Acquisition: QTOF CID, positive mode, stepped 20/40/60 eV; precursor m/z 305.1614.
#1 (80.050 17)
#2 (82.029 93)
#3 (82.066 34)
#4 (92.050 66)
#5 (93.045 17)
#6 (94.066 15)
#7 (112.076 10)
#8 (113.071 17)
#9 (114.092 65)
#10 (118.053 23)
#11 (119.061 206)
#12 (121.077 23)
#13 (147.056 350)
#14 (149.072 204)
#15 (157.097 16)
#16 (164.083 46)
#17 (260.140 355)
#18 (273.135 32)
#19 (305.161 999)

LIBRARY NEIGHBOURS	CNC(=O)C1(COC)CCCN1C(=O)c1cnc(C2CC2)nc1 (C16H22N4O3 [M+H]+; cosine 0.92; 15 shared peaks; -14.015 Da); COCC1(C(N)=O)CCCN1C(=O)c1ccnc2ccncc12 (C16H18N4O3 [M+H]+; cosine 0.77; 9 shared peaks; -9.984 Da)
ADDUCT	[M+H]+
NEUTRAL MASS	304.1535
CANDIDATE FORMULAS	C15H20N4O3 (+1.9 ppm), C15H28O2S2 (+3.5 ppm), C13H17FN8 (-6.2 ppm), C15H23ClF2N2 (+7.7 ppm); 21 CHNOPSFCl formulas within 10 ppm
FORMULA	C15H20N4O3
RDBE	8
SMILES	n1cc(C(=O)N2CCCC2(COC)C(N)=O)cnc1C1CC1
NAME	1-(2-cyclopropylpyrimidine-5-carbonyl)-2-(methoxymethyl)pyrrolidine-2-carboxamide
